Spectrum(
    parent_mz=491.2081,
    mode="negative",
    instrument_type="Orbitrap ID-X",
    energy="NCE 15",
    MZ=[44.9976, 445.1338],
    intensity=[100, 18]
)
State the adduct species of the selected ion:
[M+HCOO]-
Proposed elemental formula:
C21H30N6O3S
Compound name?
1-(1-{[1-(PROPAN-2-YL)-1H-IMIDAZOL-4-YL]SULFONYL}PIPERIDINE-3-CARBONYL)-4-(PYRIDIN-2-YL)PIPERAZINE
Any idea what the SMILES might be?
CC(C)n1cnc(S(=O)(=O)N2CCCC(C(=O)N3CCN(c4ccccn4)CC3)C2)c1
